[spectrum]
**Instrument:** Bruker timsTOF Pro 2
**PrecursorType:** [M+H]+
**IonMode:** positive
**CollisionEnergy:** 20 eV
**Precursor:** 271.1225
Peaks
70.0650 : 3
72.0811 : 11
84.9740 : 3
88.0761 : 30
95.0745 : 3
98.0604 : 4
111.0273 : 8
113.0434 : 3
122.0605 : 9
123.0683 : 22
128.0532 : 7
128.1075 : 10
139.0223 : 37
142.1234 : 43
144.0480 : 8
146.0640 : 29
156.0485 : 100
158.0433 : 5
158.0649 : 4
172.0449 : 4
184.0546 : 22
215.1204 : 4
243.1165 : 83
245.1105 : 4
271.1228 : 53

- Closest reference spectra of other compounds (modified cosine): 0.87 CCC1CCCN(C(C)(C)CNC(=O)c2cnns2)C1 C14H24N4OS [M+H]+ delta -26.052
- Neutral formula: C11H18N4O2S
- What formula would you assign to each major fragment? 184.0546 C7H10N3OS+, 142.1234 C8H16NO+, 88.0761 C4H10NO+
- Proposed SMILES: CC(C)(CNC(=O)c1cnns1)N1CCOCC1
